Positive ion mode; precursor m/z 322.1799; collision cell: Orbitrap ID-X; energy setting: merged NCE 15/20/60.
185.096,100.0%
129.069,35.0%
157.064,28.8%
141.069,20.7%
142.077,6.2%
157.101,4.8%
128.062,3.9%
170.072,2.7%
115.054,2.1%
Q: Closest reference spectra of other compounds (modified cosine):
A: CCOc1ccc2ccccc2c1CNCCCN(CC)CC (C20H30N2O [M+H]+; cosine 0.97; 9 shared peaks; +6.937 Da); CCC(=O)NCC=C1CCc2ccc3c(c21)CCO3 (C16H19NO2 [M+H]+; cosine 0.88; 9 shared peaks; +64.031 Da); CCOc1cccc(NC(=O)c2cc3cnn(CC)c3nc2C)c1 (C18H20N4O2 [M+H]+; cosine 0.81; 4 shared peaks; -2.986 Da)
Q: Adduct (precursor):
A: [M+H]+
Q: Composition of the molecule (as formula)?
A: C21H23NO2
Q: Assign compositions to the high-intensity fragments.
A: 185.096 C13H13O+, 157.101 C12H13+, 157.064 C11H9O+, 142.077 C11H10+, 141.069 C11H9+, 129.069 C10H9+, 128.062 C10H8+
Q: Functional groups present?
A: alcohol; secondary amine; benzene ring
Q: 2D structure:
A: CCOc1ccc2ccccc2c1CNCC(O)c1ccccc1
